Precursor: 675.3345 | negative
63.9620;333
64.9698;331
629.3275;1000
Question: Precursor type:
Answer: [M+HCOO]-
Question: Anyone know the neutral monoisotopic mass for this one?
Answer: 630.3364
Question: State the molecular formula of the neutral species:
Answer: C32H47FN6O4S
Question: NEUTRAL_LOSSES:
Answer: CH2O2 (formic acid from the adduct) to 629.3275
Question: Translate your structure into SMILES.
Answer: CCN(C(=O)c1cc(F)ccc1Oc1cncnc1N1CC2(CCN(CC3CCC(NS(=O)(=O)CC)CC3)CC2)C1)C(C)C
Question: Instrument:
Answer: Orbitrap ID-X, MSn scans merged into one pseudo-MS2
Question: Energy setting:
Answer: stepped or merged NCE 15/20/40/60
